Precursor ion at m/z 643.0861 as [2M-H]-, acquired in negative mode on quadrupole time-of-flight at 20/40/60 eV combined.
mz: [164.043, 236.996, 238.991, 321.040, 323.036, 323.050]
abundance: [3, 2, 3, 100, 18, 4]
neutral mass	322.0469
formula	C13H11ClN4O4
fragments	321.040 C13H10ClN4O4-
smiles	O=C(NCc1nnc(C2CC2)o1)c1cc(Cl)cc([N+](=O)[O-])c1
